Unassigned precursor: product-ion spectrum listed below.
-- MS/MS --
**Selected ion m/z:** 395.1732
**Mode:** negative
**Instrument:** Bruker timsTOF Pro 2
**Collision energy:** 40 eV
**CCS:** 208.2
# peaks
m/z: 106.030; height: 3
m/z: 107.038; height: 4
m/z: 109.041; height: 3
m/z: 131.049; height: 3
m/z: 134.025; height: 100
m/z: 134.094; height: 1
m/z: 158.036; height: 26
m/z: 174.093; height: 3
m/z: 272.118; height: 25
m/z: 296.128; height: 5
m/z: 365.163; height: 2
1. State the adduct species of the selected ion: [M-H]-
2. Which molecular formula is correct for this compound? C21H24N4O4
3. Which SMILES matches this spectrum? O=C(Nc1ccc(OCc2noc(C3CC3)n2)cc1)C1CC(=O)N(CC2CC2)C1
